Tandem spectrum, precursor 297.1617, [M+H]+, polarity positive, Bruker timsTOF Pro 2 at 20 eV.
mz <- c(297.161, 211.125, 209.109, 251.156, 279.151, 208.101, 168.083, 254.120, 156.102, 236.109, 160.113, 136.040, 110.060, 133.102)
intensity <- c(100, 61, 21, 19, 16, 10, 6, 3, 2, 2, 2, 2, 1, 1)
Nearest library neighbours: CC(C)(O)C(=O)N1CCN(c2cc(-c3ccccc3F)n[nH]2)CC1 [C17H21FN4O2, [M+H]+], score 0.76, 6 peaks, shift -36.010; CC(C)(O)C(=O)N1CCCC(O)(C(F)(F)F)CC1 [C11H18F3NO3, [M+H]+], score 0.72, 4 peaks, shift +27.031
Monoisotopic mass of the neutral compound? 296.1536
Which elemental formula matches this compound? C15H21FN2O3
Structure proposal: COc1cccc(F)c1N1CCN(C(=O)C(C)(C)O)CC1
